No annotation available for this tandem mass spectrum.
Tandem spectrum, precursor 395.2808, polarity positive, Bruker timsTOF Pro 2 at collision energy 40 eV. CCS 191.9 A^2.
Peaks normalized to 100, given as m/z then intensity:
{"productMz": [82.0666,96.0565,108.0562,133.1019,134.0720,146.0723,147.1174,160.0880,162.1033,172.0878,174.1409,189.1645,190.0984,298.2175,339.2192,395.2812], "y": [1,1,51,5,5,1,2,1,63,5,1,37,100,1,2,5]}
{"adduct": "[M+H]+", "formula": "C24H34N4O", "smiles": "Cc1cc(C(C)(C)C)cc(C)c1CCNC(=O)C1CCN(c2cnccn2)CC1"}
